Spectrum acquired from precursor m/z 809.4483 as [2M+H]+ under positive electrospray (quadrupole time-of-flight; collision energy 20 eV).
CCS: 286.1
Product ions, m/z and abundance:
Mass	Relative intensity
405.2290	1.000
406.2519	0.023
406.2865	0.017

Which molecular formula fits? C24H28N4O2. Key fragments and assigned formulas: 405.2290 C24H29N4O2+.
